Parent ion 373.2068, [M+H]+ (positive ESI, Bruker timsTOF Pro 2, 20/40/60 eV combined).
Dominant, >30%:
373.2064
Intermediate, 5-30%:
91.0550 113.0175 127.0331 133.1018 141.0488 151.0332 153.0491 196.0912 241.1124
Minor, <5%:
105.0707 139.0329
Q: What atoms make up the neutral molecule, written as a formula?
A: C20H28N4OS
Q: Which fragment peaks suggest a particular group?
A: 91.0550 = benzyl/tropylium
Q: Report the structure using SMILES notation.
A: C1CN(CC(=O)NC(c2ccccc2)C(C)C)CCCN1c1nccs1
Q: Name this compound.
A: N-(2-methyl-1-phenylpropyl)-2-[4-(1,3-thiazol-2-yl)-1,4-diazepan-1-yl]acetamide
